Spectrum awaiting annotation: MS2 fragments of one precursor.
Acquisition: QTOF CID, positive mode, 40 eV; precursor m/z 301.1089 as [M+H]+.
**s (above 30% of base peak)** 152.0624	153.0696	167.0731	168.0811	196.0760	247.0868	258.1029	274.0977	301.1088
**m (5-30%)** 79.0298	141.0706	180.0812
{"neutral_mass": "300.1011", "precursor_ion": "C18H13N4O+", "fragments": "79.0298 C4H3N2+", "formula": "C18H12N4O", "rdbe": "15", "groups": "benzene ring; pyrimidine", "name": "6-phenyl-2-(pyrimidin-4-yl)-3,4-dihydroquinazolin-4-one", "smiles": "O=c1[nH]c(-c2ccncn2)nc2ccc(-c3ccccc3)cc12"}
